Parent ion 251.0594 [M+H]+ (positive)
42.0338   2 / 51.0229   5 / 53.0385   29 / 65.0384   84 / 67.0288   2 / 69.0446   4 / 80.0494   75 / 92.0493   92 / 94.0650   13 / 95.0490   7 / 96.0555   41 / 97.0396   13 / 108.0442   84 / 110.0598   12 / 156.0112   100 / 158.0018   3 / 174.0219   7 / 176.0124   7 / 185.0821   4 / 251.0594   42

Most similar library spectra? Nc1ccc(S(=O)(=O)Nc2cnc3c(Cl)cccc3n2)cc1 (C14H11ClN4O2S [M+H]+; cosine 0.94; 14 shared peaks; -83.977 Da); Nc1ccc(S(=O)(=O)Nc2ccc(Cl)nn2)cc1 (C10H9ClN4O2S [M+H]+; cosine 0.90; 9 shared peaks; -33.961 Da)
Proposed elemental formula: C10H10N4O2S
Can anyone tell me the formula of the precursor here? C10H11N4O2S+
Which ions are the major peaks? 156.0112 C6H6NO2S+, 96.0555 C4H6N3+, 94.0650 C6H8N+, 92.0493 C6H6N+
Name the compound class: Benzenoids > Benzene and substituted derivatives > Benzenesulfonamides
Structure, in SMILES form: Nc1ccc(S(=O)(=O)Nc2ncccn2)cc1
Name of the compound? sulfadiazine
MS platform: Orbitrap ID-X, MSn scans merged into one pseudo-MS2
Which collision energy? stepped or merged NCE 20/30/40/60
